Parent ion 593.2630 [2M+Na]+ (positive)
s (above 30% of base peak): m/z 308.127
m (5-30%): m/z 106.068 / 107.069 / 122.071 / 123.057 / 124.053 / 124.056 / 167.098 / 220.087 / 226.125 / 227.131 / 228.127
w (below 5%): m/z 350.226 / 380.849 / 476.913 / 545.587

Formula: C17H19NO3
Smiles: COC(C(=O)NCCc1ccccc1O)c1ccccc1
Instrument: Bruker timsTOF Pro 2
Collision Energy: 60 eV
Ccs: 233.6
